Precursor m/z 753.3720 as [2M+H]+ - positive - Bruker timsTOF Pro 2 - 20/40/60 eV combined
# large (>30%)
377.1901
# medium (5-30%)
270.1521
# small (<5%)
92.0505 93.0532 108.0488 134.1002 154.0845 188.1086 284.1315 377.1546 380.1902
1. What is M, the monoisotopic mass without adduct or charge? 376.1821
2. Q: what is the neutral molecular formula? C20H28N2O3S
3. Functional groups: amide, benzene ring, morpholine
4. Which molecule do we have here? 4-(4-methylpent-4-enoyl)-9-(phenylimino)-1-oxa-9lambda6-thia-4-azaspiro[5.5]undecan-9-one
5. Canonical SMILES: C=C(C)CCC(=O)N1CCOC2(CCS(=O)(=Nc3ccccc3)CC2)C1
